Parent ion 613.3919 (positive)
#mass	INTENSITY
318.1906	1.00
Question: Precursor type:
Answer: [2M+Na]+
Question: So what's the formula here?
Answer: C14H25N5O2
Question: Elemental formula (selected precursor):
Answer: C28H50N10NaO4+
Question: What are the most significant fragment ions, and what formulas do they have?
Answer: 318.1906 C14H25N5NaO2+
Question: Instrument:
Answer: Bruker timsTOF Pro 2
Question: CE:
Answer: 20 eV
Question: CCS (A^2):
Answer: 259.4
